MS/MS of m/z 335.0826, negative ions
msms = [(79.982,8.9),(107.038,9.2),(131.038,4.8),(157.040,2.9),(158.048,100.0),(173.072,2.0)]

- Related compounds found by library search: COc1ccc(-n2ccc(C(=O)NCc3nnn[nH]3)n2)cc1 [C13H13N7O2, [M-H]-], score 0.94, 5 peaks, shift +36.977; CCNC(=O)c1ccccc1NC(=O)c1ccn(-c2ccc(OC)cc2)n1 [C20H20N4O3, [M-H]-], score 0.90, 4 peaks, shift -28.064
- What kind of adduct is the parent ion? [M-H]-
- Candidate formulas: C14H16N4O4S (+1.9 ppm), C19H13FN2O3 (-3.4 ppm), C18H8N8 (+8.0 ppm), C10H9F5N8 (+8.5 ppm); 95 CHNOPSFCl formulas within 10 ppm
- Write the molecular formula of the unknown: C14H16N4O4S
- Functional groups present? amide; methoxy; sulfonamide; benzene ring; pyrazole
- Structure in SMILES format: COc1ccc(-n2ccc(C(=O)N3CC(S(N)(=O)=O)C3)n2)cc1
- Which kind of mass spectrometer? Bruker timsTOF Pro 2
- Energy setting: 40 eV
- Collision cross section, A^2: 190.1
